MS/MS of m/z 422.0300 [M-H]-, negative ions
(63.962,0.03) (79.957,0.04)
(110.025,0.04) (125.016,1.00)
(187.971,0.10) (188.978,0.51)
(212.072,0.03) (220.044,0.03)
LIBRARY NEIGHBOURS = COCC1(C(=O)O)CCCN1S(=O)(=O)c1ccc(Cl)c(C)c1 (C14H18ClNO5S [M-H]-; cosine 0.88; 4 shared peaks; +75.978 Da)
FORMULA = C19H18ClNO4S2
RDBE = 11
SMILES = O=C(NCCc1cccs1)c1ccc(CS(=O)(=O)Cc2ccccc2Cl)o1
INSTRUMENT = Orbitrap ID-X
COLLISION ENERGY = 30% (normalized)
